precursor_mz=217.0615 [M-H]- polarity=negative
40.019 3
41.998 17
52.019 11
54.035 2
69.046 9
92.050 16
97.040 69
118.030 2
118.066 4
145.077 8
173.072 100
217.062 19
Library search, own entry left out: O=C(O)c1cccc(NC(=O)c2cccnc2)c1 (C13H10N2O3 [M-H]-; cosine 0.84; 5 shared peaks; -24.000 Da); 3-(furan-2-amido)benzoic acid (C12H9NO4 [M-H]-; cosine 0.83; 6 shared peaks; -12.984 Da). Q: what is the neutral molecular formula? C11H10N2O3. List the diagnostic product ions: 41.998 = cyanate. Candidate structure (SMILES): Cc1c[nH]c(=O)n1-c1cccc(C(=O)O)c1. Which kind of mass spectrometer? Orbitrap ID-X, MSn scans merged into one pseudo-MS2. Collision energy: merged NCE 20/30/40/60.
